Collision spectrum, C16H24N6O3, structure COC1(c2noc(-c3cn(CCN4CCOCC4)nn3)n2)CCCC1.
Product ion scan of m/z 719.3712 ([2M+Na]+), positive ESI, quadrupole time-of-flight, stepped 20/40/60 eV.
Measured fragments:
{"mz_array": [371.181,114.092,99.081,719.373], "intensity_array": [100,13,3,2]}
CCS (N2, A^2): 268.5
